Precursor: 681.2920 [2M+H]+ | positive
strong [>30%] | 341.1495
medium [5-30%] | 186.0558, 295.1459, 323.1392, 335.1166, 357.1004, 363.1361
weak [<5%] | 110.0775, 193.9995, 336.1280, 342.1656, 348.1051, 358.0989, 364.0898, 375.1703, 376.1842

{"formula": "C19H20N2O4", "rdbe": "11", "smiles": "Cc1c(C(=O)N2CC3CCCC3(C(=O)O)C2)c(O)nc2ccccc12", "name": "(3aS,6aR)-2-(2-hydroxy-4-methylquinoline-3-carbonyl)-octahydrocyclopenta[c]pyrrole-3a-carboxylic acid", "instrument": "Bruker timsTOF Pro 2", "collision_energy": "40 eV", "ccs": "256.5"}
